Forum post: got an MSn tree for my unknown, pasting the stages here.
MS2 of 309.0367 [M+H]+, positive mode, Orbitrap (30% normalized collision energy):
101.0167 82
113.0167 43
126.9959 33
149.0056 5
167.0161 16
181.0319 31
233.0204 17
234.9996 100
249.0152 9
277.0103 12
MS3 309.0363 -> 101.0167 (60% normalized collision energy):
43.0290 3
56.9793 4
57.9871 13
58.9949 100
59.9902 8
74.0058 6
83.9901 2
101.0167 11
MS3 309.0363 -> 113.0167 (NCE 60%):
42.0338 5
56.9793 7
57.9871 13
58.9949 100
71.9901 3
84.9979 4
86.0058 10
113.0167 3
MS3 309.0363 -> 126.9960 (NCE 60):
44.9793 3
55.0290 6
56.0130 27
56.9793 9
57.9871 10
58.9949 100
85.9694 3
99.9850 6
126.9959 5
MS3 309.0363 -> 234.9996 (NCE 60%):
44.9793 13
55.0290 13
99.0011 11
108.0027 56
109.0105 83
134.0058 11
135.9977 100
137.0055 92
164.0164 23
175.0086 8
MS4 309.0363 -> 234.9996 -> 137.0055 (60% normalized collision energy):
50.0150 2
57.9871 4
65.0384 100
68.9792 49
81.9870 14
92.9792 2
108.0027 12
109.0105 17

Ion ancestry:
C13H13N2O3S2+ -(C10H8O3S)-> C3H5N2S+
C13H13N2O3S2+ -(C9H8O3S)-> C4H5N2S+
C13H13N2O3S2+ -(C9H10O2S)-> C4H3N2OS+
Write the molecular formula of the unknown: C13H12N2O3S2. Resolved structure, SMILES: COC(=O)c1ccccc1SCC(=O)Nc1nccs1.
